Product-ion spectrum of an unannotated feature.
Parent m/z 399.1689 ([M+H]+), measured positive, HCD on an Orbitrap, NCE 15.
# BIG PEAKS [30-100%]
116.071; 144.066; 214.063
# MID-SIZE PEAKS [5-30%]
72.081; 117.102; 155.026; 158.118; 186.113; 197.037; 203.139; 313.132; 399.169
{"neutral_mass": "398.1608", "fragments": "313.132 C15H22ClN2O3+; 214.063 C10H13ClNO2+; 197.037 C10H10ClO2+; 186.113 C9H16NO3+; 158.118 C8H16NO2+; 155.026 C8H8ClO+; 144.066 C6H10NO3+; 116.071 C5H10NO2+", "formula": "C19H27ClN2O5", "rdbe": "7", "smiles": "COC(=O)CC(NC(=O)C(NC(=O)OC(C)C)C(C)C)c1ccc(Cl)cc1", "name": "(S,S)-Valifenalate"}
